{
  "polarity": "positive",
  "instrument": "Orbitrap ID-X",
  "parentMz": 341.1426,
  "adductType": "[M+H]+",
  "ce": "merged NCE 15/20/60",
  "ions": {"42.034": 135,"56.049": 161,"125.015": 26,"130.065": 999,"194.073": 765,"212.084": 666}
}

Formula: C20H21ClN2O
Class: Phenylpiperidines
Groups: alcohol, tertiary amine, benzene ring, indole, piperidine, aryl chloride
Smiles: OC1(c2ccc(Cl)cc2)CCN(Cc2c[nH]c3ccccc23)CC1
